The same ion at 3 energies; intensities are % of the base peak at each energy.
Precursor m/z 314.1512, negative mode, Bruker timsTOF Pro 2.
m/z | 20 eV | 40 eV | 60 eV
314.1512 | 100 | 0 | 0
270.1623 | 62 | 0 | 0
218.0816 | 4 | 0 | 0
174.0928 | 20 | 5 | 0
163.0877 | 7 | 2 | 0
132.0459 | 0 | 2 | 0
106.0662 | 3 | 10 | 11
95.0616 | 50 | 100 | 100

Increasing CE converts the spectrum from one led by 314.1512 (C17H20N3O3-) to one led by 95.0616 (C5H7N2-).
{"adduct": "[M-H]-", "fragments": "270.1623 C16H20N3O-, 174.0928 C11H12NO-, 106.0662 C7H8N-, 95.0616 C5H7N2-", "formula": "C17H21N3O3", "smiles": "Cc1cc(C)n(C(C)CC(=O)Nc2ccc(C(=O)O)c(C)c2)n1", "name": "4-[3-(3,5-dimethyl-1H-pyrazol-1-yl)butanamido]-2-methylbenzoic acid"}
